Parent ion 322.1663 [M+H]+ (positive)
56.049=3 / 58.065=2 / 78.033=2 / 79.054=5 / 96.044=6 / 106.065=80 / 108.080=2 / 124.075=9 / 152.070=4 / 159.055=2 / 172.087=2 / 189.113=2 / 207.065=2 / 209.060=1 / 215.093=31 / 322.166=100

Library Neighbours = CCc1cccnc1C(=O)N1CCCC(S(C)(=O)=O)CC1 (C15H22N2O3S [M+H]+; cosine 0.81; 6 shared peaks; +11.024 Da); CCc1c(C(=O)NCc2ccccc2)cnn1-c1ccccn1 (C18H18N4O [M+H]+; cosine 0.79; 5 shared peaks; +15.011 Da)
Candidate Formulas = C18H19N5O (+0.2 ppm), C10H21ClFN9 (-0.7 ppm), C10H23N7O3S (+2.2 ppm), C7H22ClF2N9O (-4.3 ppm); 13 CHNOPSFCl formulas within 5 ppm
Formula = C18H19N5O
Smiles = n1nc(C)n(C)c1-c1cccc(NC(=O)c2ncccc2CC)c1
Instrument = Orbitrap ID-X
Collision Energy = NCE 20/45/60 merged
